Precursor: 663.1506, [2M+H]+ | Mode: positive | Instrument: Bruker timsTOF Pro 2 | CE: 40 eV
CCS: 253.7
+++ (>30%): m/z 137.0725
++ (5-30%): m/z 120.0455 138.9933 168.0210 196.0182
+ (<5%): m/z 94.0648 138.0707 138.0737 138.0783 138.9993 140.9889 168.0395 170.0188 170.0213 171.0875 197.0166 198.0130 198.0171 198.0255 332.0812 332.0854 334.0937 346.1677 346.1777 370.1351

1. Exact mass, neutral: 331.0724
2. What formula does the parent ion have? C32H29Cl2N6O6+
3. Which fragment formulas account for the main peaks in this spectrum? 168.0210 C8H7ClNO+, 138.9933 C7H4ClO+, 120.0455 C7H6NO+
4. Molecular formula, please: C16H14ClN3O3
5. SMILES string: NC(=O)c1ccc(NC(=O)CNC(=O)c2cccc(Cl)c2)cc1
